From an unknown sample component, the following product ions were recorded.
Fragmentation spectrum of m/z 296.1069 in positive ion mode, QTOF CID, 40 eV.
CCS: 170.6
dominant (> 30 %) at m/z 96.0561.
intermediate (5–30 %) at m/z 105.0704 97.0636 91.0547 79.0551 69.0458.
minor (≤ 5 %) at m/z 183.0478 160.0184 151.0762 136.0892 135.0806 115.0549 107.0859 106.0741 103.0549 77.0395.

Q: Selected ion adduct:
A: [M+H]+
Q: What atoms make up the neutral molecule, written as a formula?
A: C13H17N3O3S
Q: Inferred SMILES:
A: COc1c(C)cc(S(=O)(=O)Nc2ccnn2C)cc1C
